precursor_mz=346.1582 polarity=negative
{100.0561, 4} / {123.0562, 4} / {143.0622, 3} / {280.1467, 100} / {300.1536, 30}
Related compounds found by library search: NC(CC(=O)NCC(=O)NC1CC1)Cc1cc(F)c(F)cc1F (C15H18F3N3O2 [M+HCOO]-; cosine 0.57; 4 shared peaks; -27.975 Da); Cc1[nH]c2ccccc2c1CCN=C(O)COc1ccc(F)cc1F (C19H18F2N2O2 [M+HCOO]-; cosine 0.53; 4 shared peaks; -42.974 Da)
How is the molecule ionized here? [M+HCOO]-
Identify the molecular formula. C14H21F2N3O2
Which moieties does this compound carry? urea, pyrrolidine
Canonical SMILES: CCc1noc(CC)c1CNC(=O)N1CCCC1C(F)F
MS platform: Bruker timsTOF Pro 2
Collision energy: 20 eV
Collision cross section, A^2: 179.8
